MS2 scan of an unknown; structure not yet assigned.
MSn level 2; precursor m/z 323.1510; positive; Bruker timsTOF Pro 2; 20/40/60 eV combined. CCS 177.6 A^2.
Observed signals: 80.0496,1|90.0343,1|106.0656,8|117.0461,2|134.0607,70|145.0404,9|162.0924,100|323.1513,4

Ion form [M+H]+; neutral M computed as 323.1510 - 1.0073 = 322.1437.
Formula: C18H18N4O2, +2.3 ppm, RDBE 12 (one of 39 candidates at 10 ppm).
Fragment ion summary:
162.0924 C10H12NO+, loss of C8H7N3O
145.0404 C8H5N2O+, loss of C10H14N2O
134.0607 C8H8NO+, loss of C10H11N3O
106.0656 C7H8N+, loss of C11H11N3O2
Substructure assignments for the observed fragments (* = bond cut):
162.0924 *C1CCCOC1c1ccncc1
145.0404 *C(=O)c1cccc2cn[nH]c12
134.0607 *CCOC(*)c1ccncc1
Correct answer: O=C(NC1CCCOC1c1ccncc1)c1cccc2cn[nH]c12 with formula C18H18N4O2
